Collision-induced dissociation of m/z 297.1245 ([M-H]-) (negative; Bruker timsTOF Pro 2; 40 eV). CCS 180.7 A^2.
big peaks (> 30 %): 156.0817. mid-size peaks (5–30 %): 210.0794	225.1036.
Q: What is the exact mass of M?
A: 298.1317
Q: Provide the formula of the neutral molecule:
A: C17H18N2O3
Q: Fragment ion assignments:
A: 225.1036 C14H13N2O-, 210.0794 C13H10N2O-, 156.0817 C11H10N-
Q: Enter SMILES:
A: Cc1ccc2cc(C(=O)NC3(C(=O)O)CCC3)c(C)nc2c1
